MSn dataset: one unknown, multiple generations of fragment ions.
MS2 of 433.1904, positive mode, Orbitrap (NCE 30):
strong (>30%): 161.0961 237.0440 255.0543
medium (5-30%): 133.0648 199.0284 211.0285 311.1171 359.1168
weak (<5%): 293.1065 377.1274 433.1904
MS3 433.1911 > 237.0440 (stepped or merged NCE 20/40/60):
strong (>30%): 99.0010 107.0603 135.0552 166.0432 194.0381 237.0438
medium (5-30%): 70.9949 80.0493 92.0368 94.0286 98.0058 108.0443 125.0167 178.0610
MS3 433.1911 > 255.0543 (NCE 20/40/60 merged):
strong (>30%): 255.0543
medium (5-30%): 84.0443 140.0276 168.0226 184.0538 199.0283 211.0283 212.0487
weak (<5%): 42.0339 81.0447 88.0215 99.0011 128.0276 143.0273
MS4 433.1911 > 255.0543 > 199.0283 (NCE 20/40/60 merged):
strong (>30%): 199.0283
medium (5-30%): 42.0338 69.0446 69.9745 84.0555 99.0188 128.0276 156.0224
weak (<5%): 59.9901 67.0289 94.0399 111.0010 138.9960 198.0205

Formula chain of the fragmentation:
C21H29N4O4S+ -(C12H20O2)-> C9H9N4O2S+
C21H29N4O4S+ -(C12H18O)-> C9H11N4O3S+ -(C3H4O)-> C6H7N4O2S+
By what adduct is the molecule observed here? [M+H]+. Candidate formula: C21H28N4O4S. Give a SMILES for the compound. CCc1ccc(OCC(O)Cn2c(SC(C)CC)nc3c2c(=O)[nH]c(=O)n3C)cc1. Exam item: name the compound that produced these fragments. 8-butan-2-ylsulfanyl-7-[3-(4-ethylphenoxy)-2-hydroxypropyl]-3-methylpurine-2,6-dione.
